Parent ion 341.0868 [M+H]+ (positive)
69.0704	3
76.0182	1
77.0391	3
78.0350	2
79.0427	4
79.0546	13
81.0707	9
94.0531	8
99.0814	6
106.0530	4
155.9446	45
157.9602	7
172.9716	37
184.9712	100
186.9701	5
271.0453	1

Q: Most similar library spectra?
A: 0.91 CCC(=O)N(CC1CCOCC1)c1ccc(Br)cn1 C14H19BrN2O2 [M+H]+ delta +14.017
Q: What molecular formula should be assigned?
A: C15H21BrN2O2
Q: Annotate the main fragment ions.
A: 184.9712 C6H6BrN2+, 172.9716 C5H6BrN2+, 155.9446 C5H3BrN+, 81.0707 C6H9+, 79.0546 C6H7+
Q: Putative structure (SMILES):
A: CCCC(=O)N(CC1CCOCC1)c1ccc(Br)cn1
Q: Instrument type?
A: Bruker timsTOF Pro 2
Q: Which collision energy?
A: 60 eV
Q: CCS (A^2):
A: 174.6
